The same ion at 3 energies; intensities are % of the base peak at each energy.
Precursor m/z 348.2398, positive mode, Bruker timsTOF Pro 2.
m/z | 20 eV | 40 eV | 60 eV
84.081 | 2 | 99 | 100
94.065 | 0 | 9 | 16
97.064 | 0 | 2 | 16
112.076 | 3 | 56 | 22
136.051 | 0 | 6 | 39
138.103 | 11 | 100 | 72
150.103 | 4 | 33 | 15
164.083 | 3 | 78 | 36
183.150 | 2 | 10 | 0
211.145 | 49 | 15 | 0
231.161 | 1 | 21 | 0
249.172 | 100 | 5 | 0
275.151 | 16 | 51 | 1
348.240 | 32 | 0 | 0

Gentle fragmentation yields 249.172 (C13H21N4O+) as the main ion, while stronger fragmentation makes 84.081 (C5H10N+) the main ion.
Adduct: [M+H]+
Fragments: 275.151 C14H19N4O2+, 249.172 C13H21N4O+, 231.161 C13H19N4+, 211.145 C11H19N2O2+, 183.150 C10H19N2O+, 164.083 C8H10N3O+, 150.103 C8H12N3+, 138.103 C7H12N3+
Formula: C18H29N5O2
Smiles: Cc1c(C2CC2)n[nH]c1NC(=O)C1CCCN(C(=O)NCC(C)C)C1
